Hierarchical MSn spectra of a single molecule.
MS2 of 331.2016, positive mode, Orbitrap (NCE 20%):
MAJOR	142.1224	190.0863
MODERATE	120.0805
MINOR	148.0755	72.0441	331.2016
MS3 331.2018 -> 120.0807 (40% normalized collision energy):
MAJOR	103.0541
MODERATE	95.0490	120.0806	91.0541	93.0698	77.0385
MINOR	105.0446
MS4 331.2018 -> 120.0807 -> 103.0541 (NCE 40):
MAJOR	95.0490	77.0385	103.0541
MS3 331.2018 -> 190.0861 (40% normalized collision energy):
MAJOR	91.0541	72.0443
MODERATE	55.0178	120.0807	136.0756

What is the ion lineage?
C19H27N2O3+ -(C11H17NO3)-> C8H10N+ -(H3N)-> C8H7+
C19H27N2O3+ -(C8H15NO)-> C11H12NO2+
ADDUCT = [M+H]+
FORMULA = C19H26N2O3
SMILES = N1(C(=O)CCNC(=O)Cc2ccccc2)CCOC2CCCCC21
